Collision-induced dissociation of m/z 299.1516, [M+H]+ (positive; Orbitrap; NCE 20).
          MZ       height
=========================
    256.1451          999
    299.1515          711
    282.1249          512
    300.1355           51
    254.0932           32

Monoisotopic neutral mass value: 298.1430. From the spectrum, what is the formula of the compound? C16H18N4O2. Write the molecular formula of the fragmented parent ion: C16H19N4O2+. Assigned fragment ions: 282.1249 C16H16N3O2+, 256.1451 C15H18N3O+, 254.0932 C14H12N3O2+. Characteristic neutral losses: H3N (ammonia) to 282.1249; CHNO (isocyanic acid) to 256.1451. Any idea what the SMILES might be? COCc1cncc(-c2cnc3c(c2)CCCN3C(N)=O)c1.
